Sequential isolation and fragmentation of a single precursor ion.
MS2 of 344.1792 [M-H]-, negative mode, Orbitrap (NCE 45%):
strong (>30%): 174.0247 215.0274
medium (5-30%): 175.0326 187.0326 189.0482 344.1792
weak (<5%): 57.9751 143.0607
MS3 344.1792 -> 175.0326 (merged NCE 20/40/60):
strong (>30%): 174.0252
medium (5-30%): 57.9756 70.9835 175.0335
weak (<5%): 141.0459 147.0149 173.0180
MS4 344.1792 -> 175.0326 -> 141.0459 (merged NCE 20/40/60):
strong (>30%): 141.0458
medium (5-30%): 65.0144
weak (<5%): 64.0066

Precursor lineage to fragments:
C19H26N3OS- -(C10H19NO)-> C9H7N2S- -(H2S)-> C9H5N2-
From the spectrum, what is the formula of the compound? C19H27N3OS. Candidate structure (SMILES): c1(-c2cnc(SCC(=O)NC(C)(C)CC(C)(C)C)[nH]2)ccccc1.
